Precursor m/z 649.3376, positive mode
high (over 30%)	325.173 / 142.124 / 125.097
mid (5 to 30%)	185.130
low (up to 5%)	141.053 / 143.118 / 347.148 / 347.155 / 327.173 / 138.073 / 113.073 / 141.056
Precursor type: [2M+H]+
Which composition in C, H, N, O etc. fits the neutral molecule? C17H22F2N2O2
Which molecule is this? 1-[1-(3,4-difluorophenyl)ethyl]-3-{7,7-dimethyl-2-oxabicyclo[3.2.0]heptan-6-yl}urea
SMILES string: CC(NC(=O)NC1C2CCOC2C1(C)C)c1ccc(F)c(F)c1
Instrument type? Bruker timsTOF Pro 2
CE: 40 eV
Collision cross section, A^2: 251.3
